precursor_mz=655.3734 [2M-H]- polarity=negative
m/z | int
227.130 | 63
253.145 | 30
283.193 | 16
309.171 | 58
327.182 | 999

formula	C18H24N4O2
precursor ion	C36H47N8O4-
fragments	327.182 C18H23N4O2-, 309.171 C18H21N4O-, 227.130 C13H15N4-
smiles	O=C(O)CCCCN1CCC(c2nc(-c3ccccc3)n[nH]2)CC1
instrument	Bruker timsTOF Pro 2
collision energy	stepped 20/40/60 eV
ccs	270.6
